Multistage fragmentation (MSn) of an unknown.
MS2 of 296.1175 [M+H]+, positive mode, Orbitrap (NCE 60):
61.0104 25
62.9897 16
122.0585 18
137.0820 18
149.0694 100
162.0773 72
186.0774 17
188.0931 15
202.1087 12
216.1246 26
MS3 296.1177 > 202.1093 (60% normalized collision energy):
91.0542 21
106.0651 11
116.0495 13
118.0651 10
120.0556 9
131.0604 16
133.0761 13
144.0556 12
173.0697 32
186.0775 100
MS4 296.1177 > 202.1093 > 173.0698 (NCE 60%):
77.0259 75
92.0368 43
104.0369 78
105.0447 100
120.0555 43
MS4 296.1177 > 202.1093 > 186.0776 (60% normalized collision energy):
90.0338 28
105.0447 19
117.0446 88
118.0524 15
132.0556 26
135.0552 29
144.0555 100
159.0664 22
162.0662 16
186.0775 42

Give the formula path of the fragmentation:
C12H18N5O2S+ -(C2H6O2S)-> C10H12N5+ -(C2H5)-> C8H7N5+
C12H18N5O2S+ -(C2H6O2S)-> C10H12N5+ -(CH4)-> C9H8N5+
{"formula": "C12H17N5O2S", "smiles": "CCCc1cc(N2CC(S(C)(=O)=O)C2)n2ncnc2n1"}
